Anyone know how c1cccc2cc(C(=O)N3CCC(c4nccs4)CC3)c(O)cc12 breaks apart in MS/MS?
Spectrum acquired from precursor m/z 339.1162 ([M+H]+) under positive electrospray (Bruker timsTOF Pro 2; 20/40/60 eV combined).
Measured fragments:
82.0656:2
115.0547:63
143.0495:5
152.0532:9
167.0641:6
169.0798:76
171.0445:100
339.1165:17
CCS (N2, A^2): 180.8
